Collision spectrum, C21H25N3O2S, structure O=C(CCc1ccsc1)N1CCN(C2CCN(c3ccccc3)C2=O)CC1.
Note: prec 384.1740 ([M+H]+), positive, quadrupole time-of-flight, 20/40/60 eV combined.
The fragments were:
97.011 23; 106.066 32; 113.108 62; 246.160 100; 251.122 12;
384.175 50
Collision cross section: 192.4
